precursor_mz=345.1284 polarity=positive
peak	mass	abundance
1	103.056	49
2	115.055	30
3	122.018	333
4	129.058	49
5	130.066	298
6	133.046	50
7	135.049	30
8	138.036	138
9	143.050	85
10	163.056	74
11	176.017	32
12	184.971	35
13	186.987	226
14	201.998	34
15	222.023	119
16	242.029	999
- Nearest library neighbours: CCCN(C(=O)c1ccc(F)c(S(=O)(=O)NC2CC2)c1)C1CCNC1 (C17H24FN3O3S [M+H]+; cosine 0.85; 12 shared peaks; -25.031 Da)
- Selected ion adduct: [M+H]+
- Best-fit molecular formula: C15H21FN2O4S
- PRECURSOR_FORMULA: C15H22FN2O4S+
- Fragmentation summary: 242.029 C10H9FNO3S+, 201.998 C7H5FNO3S+, 186.987 C7H4FO3S+, 184.971 C7H2FO3S+, 176.017 C9H6NOS+, 138.036 C7H5FNO+
- Annotated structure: CCCC(O)CNC(=O)c1ccc(F)c(S(=O)(=O)NC2CC2)c1
- Identify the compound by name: 3-(cyclopropylsulfamoyl)-4-fluoro-N-(2-hydroxypentyl)benzamide
- Which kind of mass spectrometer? Bruker timsTOF Pro 2
- Collision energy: 40 eV
- Collision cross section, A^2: 186.3
